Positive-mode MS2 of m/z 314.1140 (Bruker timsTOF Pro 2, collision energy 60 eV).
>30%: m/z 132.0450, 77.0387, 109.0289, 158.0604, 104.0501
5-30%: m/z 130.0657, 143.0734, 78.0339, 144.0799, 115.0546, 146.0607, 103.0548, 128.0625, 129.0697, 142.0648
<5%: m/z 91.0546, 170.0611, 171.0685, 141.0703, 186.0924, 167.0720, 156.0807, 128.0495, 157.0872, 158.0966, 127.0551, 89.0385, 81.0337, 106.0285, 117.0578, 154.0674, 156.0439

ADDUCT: [M+H]+
CANDIDATE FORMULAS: C16H15N3O4 (+1.5 ppm), C17H16FN3S (+5.8 ppm), C14H12FN7O (-6.4 ppm), C11H21FNO6P (-7.4 ppm), C13H19N3O4S (-9.3 ppm); 44 CHNOPSFCl formulas within 10 ppm
FORMULA: C16H15N3O4
SMILES: Cc1ccoc1C(=O)Nc1cccc(CN2C(=O)CNC2=O)c1
